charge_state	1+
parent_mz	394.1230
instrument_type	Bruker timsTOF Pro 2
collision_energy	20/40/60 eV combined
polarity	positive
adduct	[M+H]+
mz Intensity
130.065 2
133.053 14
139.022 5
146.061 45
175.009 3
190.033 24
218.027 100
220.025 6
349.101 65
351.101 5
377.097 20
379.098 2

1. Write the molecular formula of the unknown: C21H19N3O3S
2. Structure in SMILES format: COc1ccc(-c2nc(C(=O)N3Cc4ccccc4CC3C(N)=O)cs2)cc1
